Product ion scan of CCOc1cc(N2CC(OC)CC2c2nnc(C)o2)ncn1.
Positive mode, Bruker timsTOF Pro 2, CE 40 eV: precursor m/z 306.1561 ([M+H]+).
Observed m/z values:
118.0295 0.05
135.0561 0.05
162.0669 1.00
190.0984 0.05
194.0933 0.28
222.1243 0.04
Ion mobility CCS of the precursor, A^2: 169.6
